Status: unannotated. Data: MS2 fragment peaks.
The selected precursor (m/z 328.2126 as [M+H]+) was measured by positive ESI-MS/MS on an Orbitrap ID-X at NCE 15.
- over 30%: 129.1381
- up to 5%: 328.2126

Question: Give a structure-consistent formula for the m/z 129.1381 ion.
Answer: C7H17N2+
Question: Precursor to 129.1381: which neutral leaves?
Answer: C11H9N3O
Question: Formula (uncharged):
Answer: C18H25N5O
Question: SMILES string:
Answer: CCN1CCCN(C(=O)Nc2cnn(Cc3ccccc3)c2)CC1
